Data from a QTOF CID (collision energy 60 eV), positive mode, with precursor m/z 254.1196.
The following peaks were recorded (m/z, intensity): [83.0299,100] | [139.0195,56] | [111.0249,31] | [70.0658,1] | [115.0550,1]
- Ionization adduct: [M+H]+
- Which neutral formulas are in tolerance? C13H16FNO3 (+3.6 ppm), C11H13F2N5 (-6.2 ppm), C7H17FN5O2P (+7.6 ppm); 15 CHNOPSFCl formulas within 10 ppm
- Identify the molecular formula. C13H16FNO3
- Annotate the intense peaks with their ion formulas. 139.0195 C7H4FO2+; 111.0249 C6H4FO+; 83.0299 C5H4F+
- Unsaturation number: 6
- Substructures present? amide, phenol, benzene ring, aryl fluoride
- What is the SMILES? CCOC1CC(NC(=O)c2ccc(F)cc2O)C1
